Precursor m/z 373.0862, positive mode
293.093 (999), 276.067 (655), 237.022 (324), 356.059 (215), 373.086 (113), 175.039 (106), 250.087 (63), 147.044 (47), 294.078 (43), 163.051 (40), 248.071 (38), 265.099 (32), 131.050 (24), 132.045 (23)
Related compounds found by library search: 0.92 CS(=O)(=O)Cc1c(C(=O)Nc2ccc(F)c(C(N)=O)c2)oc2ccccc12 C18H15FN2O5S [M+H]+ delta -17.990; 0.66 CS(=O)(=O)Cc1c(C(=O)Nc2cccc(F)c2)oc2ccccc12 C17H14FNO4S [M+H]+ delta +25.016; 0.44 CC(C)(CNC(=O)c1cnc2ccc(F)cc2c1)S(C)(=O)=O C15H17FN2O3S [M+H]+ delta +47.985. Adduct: [M+H]+. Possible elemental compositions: C19H12N6OS (-1.1 ppm), C18H16N2O5S (+2.5 ppm), C13H22FO7PS (-5.0 ppm), C11H17FN2O11 (-7.3 ppm); 159 CHNOPSFCl formulas within 10 ppm. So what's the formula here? C18H16N2O5S. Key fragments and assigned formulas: 356.059 C18H14NO5S+; 293.093 C17H13N2O3+; 276.067 C17H10NO3+; 250.087 C16H12NO2+; 248.071 C16H10NO2+; 237.022 C11H9O4S+; 163.051 C8H7N2O2+; 147.044 C9H7O2+. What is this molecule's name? N-(3-carbamoylphenyl)-3-(methanesulfonylmethyl)-1-benzofuran-2-carboxamide. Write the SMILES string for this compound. c1cccc2oc(C(=O)Nc3cccc(C(N)=O)c3)c(CS(C)(=O)=O)c12. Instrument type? Bruker timsTOF Pro 2. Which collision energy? 20 eV. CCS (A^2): 189.9.
